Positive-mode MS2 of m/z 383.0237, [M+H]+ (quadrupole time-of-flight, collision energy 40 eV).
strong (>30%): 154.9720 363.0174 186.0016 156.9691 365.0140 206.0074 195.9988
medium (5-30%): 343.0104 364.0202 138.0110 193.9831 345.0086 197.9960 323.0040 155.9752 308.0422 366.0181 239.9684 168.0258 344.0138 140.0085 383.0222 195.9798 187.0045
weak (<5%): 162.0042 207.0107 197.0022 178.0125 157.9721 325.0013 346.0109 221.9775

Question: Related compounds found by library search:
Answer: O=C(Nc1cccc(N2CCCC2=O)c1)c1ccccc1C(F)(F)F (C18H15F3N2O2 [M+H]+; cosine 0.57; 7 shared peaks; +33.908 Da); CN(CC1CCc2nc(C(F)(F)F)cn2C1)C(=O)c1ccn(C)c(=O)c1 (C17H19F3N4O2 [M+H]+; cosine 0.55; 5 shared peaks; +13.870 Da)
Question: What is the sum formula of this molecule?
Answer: C17H10ClF3N2OS
Question: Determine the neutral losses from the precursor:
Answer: FH (hydrogen fluoride) to 363.0174
Question: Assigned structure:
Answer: C(=O)(Nc1ccccc1C(F)(F)F)c1cnc(-c2ccccc2Cl)s1
